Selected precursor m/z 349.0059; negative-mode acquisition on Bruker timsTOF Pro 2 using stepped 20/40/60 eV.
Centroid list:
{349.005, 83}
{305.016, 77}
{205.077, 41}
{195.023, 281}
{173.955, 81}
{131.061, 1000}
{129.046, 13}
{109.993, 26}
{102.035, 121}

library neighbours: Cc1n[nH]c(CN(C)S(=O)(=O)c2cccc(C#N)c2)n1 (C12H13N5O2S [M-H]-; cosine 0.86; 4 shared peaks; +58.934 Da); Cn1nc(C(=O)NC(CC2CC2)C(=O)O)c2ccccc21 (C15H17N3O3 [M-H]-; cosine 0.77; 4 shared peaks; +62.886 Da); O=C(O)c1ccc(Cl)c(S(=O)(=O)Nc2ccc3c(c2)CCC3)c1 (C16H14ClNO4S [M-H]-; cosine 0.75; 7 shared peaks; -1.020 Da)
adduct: [M-H]-
formula: C15H11ClN2O4S
fragments: 305.016 C14H10ClN2O2S-; 195.023 C8H7N2O2S-; 173.955 C6H3ClO2S-; 131.061 C8H7N2-; 102.035 C7H4N-
groups: carboxylic acid, aniline nitrogen, nitrile, sulfonamide, benzene ring, aryl chloride
smiles: CN(c1cccc(C#N)c1)S(=O)(=O)c1cc(C(=O)O)ccc1Cl
